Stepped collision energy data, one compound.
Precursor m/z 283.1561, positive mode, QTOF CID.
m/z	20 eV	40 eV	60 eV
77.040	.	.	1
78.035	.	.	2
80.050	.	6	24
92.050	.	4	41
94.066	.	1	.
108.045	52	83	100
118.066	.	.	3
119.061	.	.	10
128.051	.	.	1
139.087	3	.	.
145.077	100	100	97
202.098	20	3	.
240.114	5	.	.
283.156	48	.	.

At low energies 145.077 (C9H9N2+) dominates the spectrum; 108.045 (C6H6NO+) does so at high energies.
Which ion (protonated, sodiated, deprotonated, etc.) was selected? [M+H]+
Key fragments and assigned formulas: 202.098 C11H12N3O+, 145.077 C9H9N2+, 119.061 C7H7N2+, 108.045 C6H6NO+, 92.050 C6H6N+, 80.050 C5H6N+
State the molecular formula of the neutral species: C16H18N4O
Annotated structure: CN(CCc1nc2ccccc2[nH]1)C(=O)c1cccn1C
Give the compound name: N-[2-(1H-1,3-benzodiazol-2-yl)ethyl]-N,1-dimethyl-1H-pyrrole-2-carboxamide
